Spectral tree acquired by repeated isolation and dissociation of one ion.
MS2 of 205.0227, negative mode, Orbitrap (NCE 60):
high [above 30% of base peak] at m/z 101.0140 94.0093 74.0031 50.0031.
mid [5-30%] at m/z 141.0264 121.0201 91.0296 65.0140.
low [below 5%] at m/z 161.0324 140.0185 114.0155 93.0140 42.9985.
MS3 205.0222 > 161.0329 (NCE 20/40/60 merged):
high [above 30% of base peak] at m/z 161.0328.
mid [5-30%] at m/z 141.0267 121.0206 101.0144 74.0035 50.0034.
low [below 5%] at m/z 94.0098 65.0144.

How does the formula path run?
C7H4F3N2O2- -(CO2)-> C6H4F3N2-
Question: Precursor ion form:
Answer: [M-H]-
Question: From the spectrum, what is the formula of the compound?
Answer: C7H5F3N2O2
Question: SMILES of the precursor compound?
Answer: Nc1ccc(C(F)(F)F)nc1C(=O)O
